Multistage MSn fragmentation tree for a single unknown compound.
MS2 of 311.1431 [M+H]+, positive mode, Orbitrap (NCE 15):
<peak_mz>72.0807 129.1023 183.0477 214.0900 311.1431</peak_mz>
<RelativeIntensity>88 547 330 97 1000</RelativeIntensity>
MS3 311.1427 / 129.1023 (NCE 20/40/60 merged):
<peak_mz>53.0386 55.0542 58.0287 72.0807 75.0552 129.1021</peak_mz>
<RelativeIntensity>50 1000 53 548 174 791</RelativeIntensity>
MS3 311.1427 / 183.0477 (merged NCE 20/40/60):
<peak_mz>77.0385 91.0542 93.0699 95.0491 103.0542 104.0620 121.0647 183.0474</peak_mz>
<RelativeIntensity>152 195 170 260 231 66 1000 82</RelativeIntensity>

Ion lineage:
C15H23N2O3S+, minus C9H10O2S gives C6H13N2O+
C15H23N2O3S+, minus C6H12N2O gives C9H11O2S+
Formula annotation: C15H22N2O3S
SMILES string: CC(c1ccc(S(C)(=O)=O)cc1)N(C)C(=O)NC1CCC1
